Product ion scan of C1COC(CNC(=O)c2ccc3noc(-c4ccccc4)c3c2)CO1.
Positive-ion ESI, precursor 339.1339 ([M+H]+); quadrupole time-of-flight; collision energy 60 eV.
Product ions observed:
77.039 3
105.034 6
115.055 4
129.034 3
139.055 100
140.052 30
165.058 6
166.066 51
193.053 4
194.061 8
CCS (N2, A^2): 184.6
